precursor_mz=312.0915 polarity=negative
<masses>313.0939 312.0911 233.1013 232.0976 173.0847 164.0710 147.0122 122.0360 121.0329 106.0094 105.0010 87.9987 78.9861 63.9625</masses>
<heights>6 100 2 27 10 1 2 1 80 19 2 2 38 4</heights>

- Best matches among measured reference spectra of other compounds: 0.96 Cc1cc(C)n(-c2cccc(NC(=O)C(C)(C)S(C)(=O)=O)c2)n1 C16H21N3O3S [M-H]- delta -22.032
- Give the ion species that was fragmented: [M-H]-
- Monoisotopic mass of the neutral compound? 313.0984
- Possible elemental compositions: C14H19NO5S (+1.2 ppm), C17H16ClN3O (+1.9 ppm), C9H14F3N5O4 (-3.2 ppm); 46 CHNOPSFCl formulas within 10 ppm
- Neutral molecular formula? C14H19NO5S
- Main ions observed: 232.0976 C13H14NO3-; 121.0329 C4H9O2S-; 78.9861 CH3O2S-
- Substructures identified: ester, amide, sulfone, methoxy, benzene ring
- Candidate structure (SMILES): COC(=O)c1ccc(NC(=O)C(C)(C)S(C)(=O)=O)cc1C
- Instrument: Bruker timsTOF Pro 2
- CE: 20/40/60 eV combined
- Collision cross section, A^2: 177.1
